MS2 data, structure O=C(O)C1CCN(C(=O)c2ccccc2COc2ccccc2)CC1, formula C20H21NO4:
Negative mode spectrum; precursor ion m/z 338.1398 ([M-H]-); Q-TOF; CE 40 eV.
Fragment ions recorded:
93.035: I = 100
126.056: I = 4
131.037: I = 3
132.045: I = 6
244.099: I = 8
Collision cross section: 188.4
